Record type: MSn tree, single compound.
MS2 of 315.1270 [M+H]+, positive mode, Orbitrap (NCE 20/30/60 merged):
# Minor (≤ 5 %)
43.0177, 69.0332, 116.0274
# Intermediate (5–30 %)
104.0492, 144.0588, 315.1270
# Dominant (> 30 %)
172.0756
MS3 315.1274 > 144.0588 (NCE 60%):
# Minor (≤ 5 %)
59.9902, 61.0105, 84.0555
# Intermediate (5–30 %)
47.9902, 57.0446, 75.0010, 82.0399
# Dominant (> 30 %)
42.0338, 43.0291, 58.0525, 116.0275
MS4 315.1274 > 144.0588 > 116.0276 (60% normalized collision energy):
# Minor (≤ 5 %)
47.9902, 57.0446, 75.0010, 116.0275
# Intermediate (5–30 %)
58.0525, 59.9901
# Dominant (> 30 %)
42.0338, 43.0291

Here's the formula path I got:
C16H19N4OS+ -(C11H9NO)-> C5H10N3S+ -(C2H4)-> C3H6N3S+
Identify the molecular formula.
C16H18N4OS
Resolved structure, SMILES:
CCn1c(C)nnc1SCc1nc(-c2ccccc2)oc1C
